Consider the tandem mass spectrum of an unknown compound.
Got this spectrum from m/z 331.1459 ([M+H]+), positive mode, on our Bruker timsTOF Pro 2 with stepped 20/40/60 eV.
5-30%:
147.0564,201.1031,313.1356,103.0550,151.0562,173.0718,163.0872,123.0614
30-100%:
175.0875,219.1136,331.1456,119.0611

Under [M+H]+, neutral M equals 331.1459 - 1.0073 = 330.1386 Da.
Mass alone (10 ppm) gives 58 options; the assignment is C18H19FN2O3, error +2.0 ppm, RDBE 10.
Assign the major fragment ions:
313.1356 C18H18FN2O2+, loss of water (H2O)
163.0872 C9H11N2O+, loss of C9H9FO2
151.0562 C9H8FO+, loss of C9H12N2O2
123.0614 C8H8F+, loss of C10H12N2O3
Portions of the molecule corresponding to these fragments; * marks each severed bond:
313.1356 *C(COc1ccc(F)cc1)Cn1c(=O)n(CC)c2ccccc21
163.0872 *n1c(=O)n(CC)c2ccccc21
151.0562 *CC(*)COc1ccc(F)cc1
Our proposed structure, C(C(O)COc1ccc(F)cc1)n1c(=O)n(CC)c2ccccc21, matches the formula C18H19FN2O3.
Positional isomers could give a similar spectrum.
